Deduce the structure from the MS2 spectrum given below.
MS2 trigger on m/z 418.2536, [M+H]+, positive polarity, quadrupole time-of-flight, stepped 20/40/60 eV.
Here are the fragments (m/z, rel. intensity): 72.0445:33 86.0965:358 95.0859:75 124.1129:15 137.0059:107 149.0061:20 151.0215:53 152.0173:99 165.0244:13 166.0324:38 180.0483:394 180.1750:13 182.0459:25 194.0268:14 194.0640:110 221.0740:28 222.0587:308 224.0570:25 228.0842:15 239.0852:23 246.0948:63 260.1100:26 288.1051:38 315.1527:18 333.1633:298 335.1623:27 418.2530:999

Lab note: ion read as [M+H]+, so M = 418.2536 - 1.0073 = 417.2463 Da.
The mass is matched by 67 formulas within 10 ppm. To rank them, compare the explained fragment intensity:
C23H35N3O2S +3.2 ppm, 97%
C15H31N9O5 +3.6 ppm, 88%
C18H36ClN7S +5.2 ppm, 88%
C20H33F2N3O4 +5.8 ppm, 61%
Most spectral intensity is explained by C23H35N3O2S; it sits at +3.2 ppm with RDBE 8.
Explaining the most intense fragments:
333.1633 C18H25N2O2S+, loss of piperidine (C5H11N)
246.0948 C14H16NOS+, loss of C9H20N2O
222.0587 C11H12NO2S+, loss of C12H24N2
194.0640 C10H12NOS+, loss of C13H24N2O
180.0483 C9H10NOS+, loss of C14H26N2O
152.0173 C7H6NOS+, loss of C16H30N2O
137.0059 C7H5OS+, loss of C16H31N3O
95.0859 C7H11+, loss of C16H25N3O2S
86.0965 C5H12N+, loss of C18H24N2O2S
These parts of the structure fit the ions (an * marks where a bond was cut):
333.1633 *C1(CNC(=O)c2ccccc2SCC(=O)N(C)C)CCCCC1
246.0948 *Sc1ccccc1C(=O)NCC1(*)CCCCC1
222.0587 *C(=O)c1ccccc1SCC(=O)N(C)C
194.0640 *c1ccccc1SCC(=O)N(C)C
Candidate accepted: CN(C)C(=O)CSc1ccccc1C(=O)NCC1(N2CCCCC2)CCCCC1, C23H35N3O2S.
